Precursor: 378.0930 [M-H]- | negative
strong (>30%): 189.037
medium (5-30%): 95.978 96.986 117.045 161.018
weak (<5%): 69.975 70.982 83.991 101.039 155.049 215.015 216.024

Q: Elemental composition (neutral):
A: C20H17N3O3S
Q: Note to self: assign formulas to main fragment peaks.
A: 216.024 C10H6N3OS-, 101.039 C8H5-
Q: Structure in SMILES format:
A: O=C1OC(C(=O)Nc2c(SC)cnn2-c2ccccc2)Cc2ccccc21
Q: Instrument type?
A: Bruker timsTOF Pro 2
Q: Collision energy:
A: 60 eV
Q: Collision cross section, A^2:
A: 259.1
